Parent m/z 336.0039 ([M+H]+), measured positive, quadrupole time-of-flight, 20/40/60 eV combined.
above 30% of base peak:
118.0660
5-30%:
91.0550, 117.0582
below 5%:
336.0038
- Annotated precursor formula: C15H12BrFNO2+
- Formula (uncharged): C15H11BrFNO2
- Rings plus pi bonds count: 10
- Annotated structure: O=C(OC1CCc2cccnc21)c1ccc(F)cc1Br
